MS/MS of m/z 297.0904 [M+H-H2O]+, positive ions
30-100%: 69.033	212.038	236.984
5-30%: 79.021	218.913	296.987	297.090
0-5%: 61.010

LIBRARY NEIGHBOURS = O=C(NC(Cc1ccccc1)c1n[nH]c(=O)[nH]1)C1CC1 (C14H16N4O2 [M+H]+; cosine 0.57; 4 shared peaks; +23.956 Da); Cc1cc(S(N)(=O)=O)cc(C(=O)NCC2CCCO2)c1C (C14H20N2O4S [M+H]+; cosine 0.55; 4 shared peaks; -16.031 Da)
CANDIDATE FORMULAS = C8H17Cl2FN8 (-0.1 ppm), C13H18N2O5S (+0.1 ppm), C13H24ClFOS2 (-1.4 ppm); 29 CHNOPSFCl formulas within 5 ppm
FORMULA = C13H18N2O5S
SMILES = CC(CNC(=O)c1cccc(S(=O)(=O)N(C)C)c1)C(=O)O
INSTRUMENT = Orbitrap ID-X
COLLISION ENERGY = NCE 20%
